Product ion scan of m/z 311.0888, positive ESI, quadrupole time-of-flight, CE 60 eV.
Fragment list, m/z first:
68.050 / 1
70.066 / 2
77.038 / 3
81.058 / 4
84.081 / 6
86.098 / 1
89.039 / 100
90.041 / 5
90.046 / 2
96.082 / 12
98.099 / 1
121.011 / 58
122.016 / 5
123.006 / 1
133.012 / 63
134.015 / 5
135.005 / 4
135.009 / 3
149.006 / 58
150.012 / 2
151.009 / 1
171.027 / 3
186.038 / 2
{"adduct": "[M+H]+", "formula": "C14H18N2O2S2", "smiles": "CN(C)CC1CN(S(=O)(=O)c2csc3ccccc23)C1"}
